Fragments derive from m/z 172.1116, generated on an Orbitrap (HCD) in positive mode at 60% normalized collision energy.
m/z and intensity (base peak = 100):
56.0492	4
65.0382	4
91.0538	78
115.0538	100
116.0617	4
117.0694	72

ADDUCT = [M+H]+
NEUTRAL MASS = 171.1048
PRECURSOR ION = C12H14N+
FRAGMENTS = 117.0694 C9H9+; 116.0617 C9H8+; 115.0538 C9H7+; 91.0538 C7H7+; 65.0382 C5H5+; 56.0492 C3H6N+
DIAGNOSTIC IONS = 91.0538 = benzyl/tropylium
FORMULA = C12H13N
RDBE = 7
CLASS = Indanes
GROUPS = secondary amine, benzene ring, alkyne
NAME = rasagiline
SMILES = C#CCNC1CCc2ccccc21
